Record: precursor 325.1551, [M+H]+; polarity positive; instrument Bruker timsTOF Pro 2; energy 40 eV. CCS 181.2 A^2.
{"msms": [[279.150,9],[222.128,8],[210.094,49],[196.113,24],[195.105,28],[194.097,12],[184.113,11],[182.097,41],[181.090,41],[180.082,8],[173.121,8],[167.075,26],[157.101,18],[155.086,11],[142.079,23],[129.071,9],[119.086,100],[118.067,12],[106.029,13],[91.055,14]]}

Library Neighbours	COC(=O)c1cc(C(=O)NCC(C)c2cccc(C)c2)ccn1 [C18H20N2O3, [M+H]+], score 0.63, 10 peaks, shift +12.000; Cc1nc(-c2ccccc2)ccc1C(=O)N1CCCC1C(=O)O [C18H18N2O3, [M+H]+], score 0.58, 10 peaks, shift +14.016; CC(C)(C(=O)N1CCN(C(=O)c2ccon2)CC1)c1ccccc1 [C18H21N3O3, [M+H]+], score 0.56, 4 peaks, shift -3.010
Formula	C19H20N2O3
Fragments	182.097 C13H12N+; 167.075 C12H9N+; 157.101 C12H13+; 142.079 C11H10+; 119.086 C9H11+
Diagnostic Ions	91.055 = benzyl/tropylium
Groups	carboxylic acid, amide, benzene ring, pyridine
Smiles	Cc1ccc(CN(C(=O)c2cc(C(=O)O)ccn2)C2CC2)cc1C
